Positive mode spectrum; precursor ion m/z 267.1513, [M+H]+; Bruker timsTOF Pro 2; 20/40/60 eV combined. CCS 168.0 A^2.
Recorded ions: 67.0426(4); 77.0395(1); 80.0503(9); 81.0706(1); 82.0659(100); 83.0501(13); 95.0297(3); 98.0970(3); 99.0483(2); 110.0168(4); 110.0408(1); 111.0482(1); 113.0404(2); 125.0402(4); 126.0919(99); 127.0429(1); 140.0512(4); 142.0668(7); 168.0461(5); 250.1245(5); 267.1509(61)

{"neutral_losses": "H3N (ammonia) to 250.1245", "formula": "C14H19FN2O2", "name": "N-(3-fluoro-5-methoxyphenyl)-2-(piperidin-4-yl)acetamide", "smiles": "COc1cc(F)cc(NC(=O)CC2CCNCC2)c1"}
